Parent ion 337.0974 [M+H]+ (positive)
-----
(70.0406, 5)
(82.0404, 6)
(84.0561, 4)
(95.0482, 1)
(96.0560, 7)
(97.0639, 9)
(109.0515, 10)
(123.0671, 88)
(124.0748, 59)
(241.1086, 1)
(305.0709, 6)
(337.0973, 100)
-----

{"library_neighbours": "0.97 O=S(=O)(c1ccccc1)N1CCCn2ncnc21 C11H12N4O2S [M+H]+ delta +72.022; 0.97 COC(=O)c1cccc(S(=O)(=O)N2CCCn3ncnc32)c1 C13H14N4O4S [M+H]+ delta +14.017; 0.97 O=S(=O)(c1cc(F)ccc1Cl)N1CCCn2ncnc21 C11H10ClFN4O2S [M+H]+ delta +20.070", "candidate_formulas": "C9H19F3N4O2S2 (-0.1 ppm), C14H16N4O4S (+2.7 ppm), C21H17ClO2 (-4.7 ppm), C15H17FN4S2 (+6.7 ppm), C18H8N8 (+8.7 ppm); 95 CHNOPSFCl formulas within 10 ppm", "formula": "C14H16N4O4S", "smiles": "COC(=O)c1cccc(S(=O)(=O)N2CCCn3ncnc32)c1C", "instrument": "Bruker timsTOF Pro 2", "collision_energy": "20/40/60 eV combined", "ccs": "172.0"}
